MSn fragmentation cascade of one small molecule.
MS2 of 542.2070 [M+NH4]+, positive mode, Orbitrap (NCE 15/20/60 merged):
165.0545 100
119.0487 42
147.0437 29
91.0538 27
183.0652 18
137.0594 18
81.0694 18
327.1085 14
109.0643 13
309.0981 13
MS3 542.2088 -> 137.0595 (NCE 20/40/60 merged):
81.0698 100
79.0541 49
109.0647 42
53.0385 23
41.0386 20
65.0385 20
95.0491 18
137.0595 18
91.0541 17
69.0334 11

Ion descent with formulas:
C21H36NO15+ -(C13H27NO13)-> C8H9O2+
Question: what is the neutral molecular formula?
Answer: C21H32O15
Question: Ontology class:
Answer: Organic oxygen compounds > Organooxygen compounds
Question: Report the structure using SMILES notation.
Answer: OCC1OC(OCC2OC(OC3OC=CC4C(O)C5OC5(CO)C34)C(O)C(O)C2O)C(O)C(O)C1O
Question: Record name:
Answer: Rehmannioside A
